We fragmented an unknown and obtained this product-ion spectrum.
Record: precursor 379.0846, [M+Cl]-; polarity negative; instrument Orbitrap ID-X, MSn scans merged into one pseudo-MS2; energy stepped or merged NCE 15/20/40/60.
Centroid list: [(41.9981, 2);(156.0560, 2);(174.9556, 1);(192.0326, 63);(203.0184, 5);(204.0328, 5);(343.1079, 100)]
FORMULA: C16H17ClN6O
GROUPS: amide, benzene ring, pyrazole, aryl chloride
SMILES: Cc1nn(C)cc1C(=O)NCCc1nc(-c2ccc(Cl)cc2)n[nH]1
